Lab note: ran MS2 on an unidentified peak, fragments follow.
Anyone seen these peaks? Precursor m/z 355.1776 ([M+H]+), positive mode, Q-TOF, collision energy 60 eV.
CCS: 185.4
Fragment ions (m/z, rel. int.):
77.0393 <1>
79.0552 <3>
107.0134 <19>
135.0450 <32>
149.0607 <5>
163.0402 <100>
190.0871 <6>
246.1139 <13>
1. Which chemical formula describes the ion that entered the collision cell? C19H23N4O3+
2. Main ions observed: 246.1139 C14H16NO3+, 190.0871 C11H12NO2+, 163.0402 C9H7O3+, 149.0607 C9H9O2+, 135.0450 C8H7O2+, 107.0134 C6H3O2+
3. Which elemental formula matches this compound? C19H22N4O3
4. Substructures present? amide; benzene ring; pyrrolidine
5. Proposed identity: 4-cyclopropyl-1-{[(2S)-1-(2,3-dihydro-1,4-benzodioxine-6-carbonyl)pyrrolidin-2-yl]methyl}-1H-1,2,3-triazole
6. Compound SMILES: O=C(c1ccc2c(c1)OCCO2)N1CCCC1Cn1cc(C2CC2)nn1
